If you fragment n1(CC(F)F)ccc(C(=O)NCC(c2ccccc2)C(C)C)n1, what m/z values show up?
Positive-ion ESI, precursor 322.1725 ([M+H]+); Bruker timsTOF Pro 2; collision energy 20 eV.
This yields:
msms <- data.frame(productMz = c(91.0548, 105.0704, 147.1174, 159.0371, 176.0637, 322.1731),
  abundance = c(0.380, 0.218, 0.040, 0.736, 0.653, 1.000),
  ann = c(NA, "C8H9+", NA, "C6H5F2N2O+", "C6H8F2N3O+", "C17H22F2N3O+"))
